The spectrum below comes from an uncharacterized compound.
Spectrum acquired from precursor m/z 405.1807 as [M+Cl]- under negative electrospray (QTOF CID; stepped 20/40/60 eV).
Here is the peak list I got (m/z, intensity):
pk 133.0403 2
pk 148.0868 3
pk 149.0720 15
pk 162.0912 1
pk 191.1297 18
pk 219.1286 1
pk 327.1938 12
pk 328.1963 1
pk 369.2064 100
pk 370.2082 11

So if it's [M+Cl]-, the molecule itself is 405.1807 - 34.9694 = 370.2113 Da.
Mass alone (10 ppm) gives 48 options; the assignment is C19H26N6O2, error -1.1 ppm, RDBE 10.
Peak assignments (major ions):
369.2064 C19H25N6O2-, loss of hydrogen chloride (ClH)
327.1938 C17H23N6O-, loss of C2H3ClO
191.1297 C10H15N4-, loss of C9H11ClN2O2
149.0720 C8H9N2O-, loss of C11H17ClN4O
These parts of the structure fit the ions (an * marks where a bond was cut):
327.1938 *Nc1ccc(NC(=O)CN2CCC(c3n[nH]c(CC)n3)CC2)cc1
191.1297 *CN1CCC(c2n[nH]c(CC)n2)CC1
149.0720 *Nc1ccc(NC(C)=O)cc1
The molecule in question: N-(4-acetamidophenyl)-2-[4-(5-ethyl-1H-1,2,4-triazol-3-yl)piperidin-1-yl]acetamide (C19H26N6O2), SMILES CCc1nc(C2CCN(CC(=O)Nc3ccc(NC(C)=O)cc3)CC2)n[nH]1.
